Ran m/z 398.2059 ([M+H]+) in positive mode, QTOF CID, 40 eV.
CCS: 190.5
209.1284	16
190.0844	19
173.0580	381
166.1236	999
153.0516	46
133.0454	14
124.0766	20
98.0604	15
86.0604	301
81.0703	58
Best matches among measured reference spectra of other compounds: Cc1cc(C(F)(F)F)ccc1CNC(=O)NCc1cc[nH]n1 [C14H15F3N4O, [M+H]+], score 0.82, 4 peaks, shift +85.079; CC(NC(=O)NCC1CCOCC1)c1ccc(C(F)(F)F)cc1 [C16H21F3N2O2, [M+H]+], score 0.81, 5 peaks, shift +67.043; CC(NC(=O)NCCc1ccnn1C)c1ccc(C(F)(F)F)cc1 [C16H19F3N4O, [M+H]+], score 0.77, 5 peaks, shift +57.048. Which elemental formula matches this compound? C20H26F3N3O2. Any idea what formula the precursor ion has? C20H27F3N3O2+. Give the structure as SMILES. N(C(=O)NCc1ccccc1CC(F)(F)F)C1CCCC(N2CCCC2=O)C1.
